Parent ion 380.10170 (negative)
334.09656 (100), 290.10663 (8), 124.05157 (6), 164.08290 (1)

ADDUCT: [M+HCOO]-
FORMULA: C16H18ClN3O3
GROUPS: carboxylic acid; amide; benzene ring; pyrazole; aryl chloride
SMILES: CC(C)(Cc1ccccc1Cl)NC(=O)Cn1ccc(C(=O)O)n1
INSTRUMENT: Orbitrap ID-X
COLLISION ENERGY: 15% (normalized)
